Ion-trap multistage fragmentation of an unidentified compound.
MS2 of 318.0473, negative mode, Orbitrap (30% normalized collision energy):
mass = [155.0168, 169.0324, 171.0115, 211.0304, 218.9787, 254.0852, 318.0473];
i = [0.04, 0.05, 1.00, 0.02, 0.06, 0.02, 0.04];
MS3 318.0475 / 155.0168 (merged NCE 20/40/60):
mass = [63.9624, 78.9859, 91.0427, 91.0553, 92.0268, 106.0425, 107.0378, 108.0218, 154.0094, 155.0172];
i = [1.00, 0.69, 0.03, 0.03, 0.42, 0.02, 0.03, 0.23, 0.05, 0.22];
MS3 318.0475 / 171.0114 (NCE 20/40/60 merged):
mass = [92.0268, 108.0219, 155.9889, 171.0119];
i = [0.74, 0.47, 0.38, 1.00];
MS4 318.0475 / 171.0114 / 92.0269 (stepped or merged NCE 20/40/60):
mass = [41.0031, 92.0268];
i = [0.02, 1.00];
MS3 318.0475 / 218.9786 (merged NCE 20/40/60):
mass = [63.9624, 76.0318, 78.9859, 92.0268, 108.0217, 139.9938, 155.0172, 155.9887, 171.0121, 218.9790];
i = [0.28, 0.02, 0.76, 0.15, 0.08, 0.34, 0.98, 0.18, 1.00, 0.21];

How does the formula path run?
C12H16NO5S2-, minus C5H9NO3S gives C7H7O2S-
C12H16NO5S2-, minus C5H9NO gives C7H7O4S2-
Adduct	[M-H]-
Formula	C12H17NO5S2
Smiles	CS(=O)(=O)c1ccc(S(=O)(=O)NC2(CO)CCC2)cc1
